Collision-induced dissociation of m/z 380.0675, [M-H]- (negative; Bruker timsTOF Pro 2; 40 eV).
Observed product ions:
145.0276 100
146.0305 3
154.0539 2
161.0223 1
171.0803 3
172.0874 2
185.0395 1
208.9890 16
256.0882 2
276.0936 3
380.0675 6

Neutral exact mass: 381.0759. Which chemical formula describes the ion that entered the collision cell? C17H13F3N3O2S-. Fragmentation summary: 208.9890 C7H4F3O2S-, 145.0276 C7H4F3-. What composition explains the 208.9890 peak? C7H4F3O2S-. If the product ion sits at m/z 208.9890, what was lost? C10H9N3. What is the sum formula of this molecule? C17H14F3N3O2S. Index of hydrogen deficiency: 11. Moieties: sulfonamide; benzene ring; pyrazole; trifluoromethyl. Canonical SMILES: c1cccc(S(=O)(=O)Nc2cc(-c3ccccc3C)n[nH]2)c1C(F)(F)F.
